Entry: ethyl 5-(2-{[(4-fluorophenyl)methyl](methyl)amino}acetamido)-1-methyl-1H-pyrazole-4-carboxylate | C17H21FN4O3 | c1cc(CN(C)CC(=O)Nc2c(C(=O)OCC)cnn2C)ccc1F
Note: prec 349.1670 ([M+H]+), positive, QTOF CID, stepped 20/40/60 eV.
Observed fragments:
83.0293: 6 | 109.0451: 100 (C7H6F+) | 152.0874: 13 (C9H11FN+) | 303.1256: 10 (C15H16FN4O2+) | 349.1677: 6 (C17H22FN4O3+)
